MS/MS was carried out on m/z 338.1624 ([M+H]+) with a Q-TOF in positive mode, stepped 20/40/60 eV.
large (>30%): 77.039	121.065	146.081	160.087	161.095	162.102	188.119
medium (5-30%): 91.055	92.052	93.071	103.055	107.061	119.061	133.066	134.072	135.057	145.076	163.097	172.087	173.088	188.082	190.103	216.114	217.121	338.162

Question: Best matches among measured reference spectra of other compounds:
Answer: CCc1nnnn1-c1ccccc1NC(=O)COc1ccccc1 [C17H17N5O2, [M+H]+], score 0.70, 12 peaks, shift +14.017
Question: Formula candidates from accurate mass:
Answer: C18H19N5O2 (+3.7 ppm), C9H22F3N5O5 (-6.5 ppm), C13H17F2N9 (-7.0 ppm), C13H19F4N5O (+7.6 ppm); 35 CHNOPSFCl formulas within 10 ppm
Question: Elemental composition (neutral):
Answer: C18H19N5O2
Question: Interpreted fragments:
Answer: 133.066 C9H9O+; 121.065 C8H9O+; 103.055 C8H7+; 93.071 C7H9+; 91.055 C7H7+; 77.039 C6H5+
Question: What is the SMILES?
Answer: CCc1nnnn1-c1ccccc1NC(=O)C(C)Oc1ccccc1
